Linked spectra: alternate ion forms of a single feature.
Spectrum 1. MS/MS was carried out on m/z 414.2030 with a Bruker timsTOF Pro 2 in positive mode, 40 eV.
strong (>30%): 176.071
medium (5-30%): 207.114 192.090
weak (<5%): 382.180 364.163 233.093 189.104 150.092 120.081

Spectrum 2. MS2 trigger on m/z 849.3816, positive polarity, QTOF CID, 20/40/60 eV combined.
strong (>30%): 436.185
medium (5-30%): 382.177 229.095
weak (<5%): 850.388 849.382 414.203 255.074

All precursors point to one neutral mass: 413.1957 from 414.2030 as [M+H]+; 413.1962 from 849.3816 as [2M+Na]+.
So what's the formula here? C22H27N3O5
Formula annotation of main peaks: from the [M+H]+ precursor, 207.114 C11H15N2O2+; 192.090 C10H12N2O2+; 176.071 C10H10NO2+; 150.092 C9H12NO+; 120.081 C8H10N+
Compound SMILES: CCCc1c(C(=O)Nc2ccc(OC)c(N3CCCC3=O)c2)[nH]c(C)c1C(=O)OC
Q: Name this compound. methyl 5-{[4-methoxy-3-(2-oxopyrrolidin-1-yl)phenyl]carbamoyl}-2-methyl-4-propyl-1H-pyrrole-3-carboxylate
